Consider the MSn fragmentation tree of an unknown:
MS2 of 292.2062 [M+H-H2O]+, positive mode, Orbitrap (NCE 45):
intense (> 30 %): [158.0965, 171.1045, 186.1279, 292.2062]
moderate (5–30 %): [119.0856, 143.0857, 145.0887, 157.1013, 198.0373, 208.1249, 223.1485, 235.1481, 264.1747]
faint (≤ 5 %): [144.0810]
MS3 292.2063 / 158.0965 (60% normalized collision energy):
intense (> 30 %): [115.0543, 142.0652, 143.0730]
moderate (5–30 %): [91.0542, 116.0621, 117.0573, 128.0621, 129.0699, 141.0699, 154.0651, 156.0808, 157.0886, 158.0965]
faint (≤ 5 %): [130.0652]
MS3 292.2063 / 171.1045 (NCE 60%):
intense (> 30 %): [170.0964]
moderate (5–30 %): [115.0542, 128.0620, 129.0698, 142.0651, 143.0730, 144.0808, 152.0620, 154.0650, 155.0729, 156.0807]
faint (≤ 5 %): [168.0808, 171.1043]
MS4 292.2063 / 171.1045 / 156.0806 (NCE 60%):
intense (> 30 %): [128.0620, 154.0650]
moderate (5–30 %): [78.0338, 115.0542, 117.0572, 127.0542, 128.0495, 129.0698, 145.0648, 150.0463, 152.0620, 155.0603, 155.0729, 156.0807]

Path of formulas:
C21H26N+, minus C10H14 gives C11H12N+
C21H26N+, minus C9H13 gives C12H13N+, minus CH3 gives C11H10N+
1. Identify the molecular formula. C21H27NO
2. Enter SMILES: Cc1cc(C)cc(C(O)(c2cc(C)cc(C)c2)C2CCCN2)c1
